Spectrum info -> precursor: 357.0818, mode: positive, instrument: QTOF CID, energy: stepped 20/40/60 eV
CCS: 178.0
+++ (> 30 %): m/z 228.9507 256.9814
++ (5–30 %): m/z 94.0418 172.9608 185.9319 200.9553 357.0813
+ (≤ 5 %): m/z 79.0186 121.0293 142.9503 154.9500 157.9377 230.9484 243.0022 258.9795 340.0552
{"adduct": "[M+H]+", "formula": "C15H21BrN2O3", "smiles": "C(=O)(c1cc(Br)c(OCC)c(OC)c1)N1CCC(N)CC1"}
